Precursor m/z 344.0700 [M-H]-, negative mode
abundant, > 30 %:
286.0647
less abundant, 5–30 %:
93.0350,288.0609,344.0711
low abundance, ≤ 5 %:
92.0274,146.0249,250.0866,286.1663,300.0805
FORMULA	C18H16ClNO4
FRAGMENTS	286.0647 C16H13ClNO2-; 93.0350 C6H5O-
SMILES	C(Oc1cccc(C(=O)N2CCc3c(Cl)cccc3C2)c1)C(=O)O
INSTRUMENT	Bruker timsTOF Pro 2
COLLISION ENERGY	stepped 20/40/60 eV
CCS	178.8
